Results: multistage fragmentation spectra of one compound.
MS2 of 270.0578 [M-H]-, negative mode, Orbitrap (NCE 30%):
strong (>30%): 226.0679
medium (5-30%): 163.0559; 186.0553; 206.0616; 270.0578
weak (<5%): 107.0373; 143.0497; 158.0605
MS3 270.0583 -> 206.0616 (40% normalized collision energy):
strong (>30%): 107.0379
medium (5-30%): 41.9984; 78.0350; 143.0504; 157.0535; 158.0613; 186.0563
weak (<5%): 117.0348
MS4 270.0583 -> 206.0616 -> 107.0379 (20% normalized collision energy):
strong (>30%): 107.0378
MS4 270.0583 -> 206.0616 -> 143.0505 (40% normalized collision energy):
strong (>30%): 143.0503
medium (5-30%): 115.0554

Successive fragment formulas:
C12H10F2NO4- -(CHFO2)-> C11H9FNO2- -(C5H4FO)-> C6H5NO-
What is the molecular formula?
C12H11F2NO4
Deduced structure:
O=C(O)c1cc(NC(=O)C2CC(F)(F)C2)ccc1O
Substance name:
5-(3,3-difluorocyclobutaneamido)-2-hydroxybenzoic acid
